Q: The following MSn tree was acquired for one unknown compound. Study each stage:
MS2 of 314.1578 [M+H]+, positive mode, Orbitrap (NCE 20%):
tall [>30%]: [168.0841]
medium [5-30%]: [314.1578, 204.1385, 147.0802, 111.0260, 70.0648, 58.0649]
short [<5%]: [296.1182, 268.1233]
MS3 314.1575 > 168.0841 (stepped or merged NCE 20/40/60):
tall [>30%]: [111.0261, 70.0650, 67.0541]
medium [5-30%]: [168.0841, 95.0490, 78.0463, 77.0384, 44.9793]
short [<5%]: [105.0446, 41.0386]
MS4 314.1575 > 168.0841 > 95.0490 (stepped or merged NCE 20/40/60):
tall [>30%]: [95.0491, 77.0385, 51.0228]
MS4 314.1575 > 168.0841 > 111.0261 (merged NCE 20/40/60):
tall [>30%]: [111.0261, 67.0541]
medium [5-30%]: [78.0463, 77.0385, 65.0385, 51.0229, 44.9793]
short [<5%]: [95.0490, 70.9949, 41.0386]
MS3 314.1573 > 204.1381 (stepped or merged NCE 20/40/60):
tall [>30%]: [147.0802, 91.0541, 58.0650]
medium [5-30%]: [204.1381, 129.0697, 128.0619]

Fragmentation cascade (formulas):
C19H24NOS+ -(C10H10O)-> C9H14NS+ -(C3H7N)-> C6H7S+
C19H24NOS+ -(C6H6S)-> C13H18NO+
Which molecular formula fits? C19H23NOS
Predicted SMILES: O=C(CCCc1ccccc1)N(CCc1cccs1)C1CC1
